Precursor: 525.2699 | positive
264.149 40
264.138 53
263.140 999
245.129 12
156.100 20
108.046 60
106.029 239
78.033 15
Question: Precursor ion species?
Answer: [2M+H]+
Question: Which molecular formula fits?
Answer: C14H18N2O3
Question: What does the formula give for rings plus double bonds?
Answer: 7
Question: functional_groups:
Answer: carboxylic acid; amide; pyridine; piperidine
Question: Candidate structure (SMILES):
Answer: O=C(O)CCC1CCCN(C(=O)c2cccnc2)C1
Question: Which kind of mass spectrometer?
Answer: Bruker timsTOF Pro 2
Question: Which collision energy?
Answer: 20/40/60 eV combined
Question: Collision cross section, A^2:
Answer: 217.7
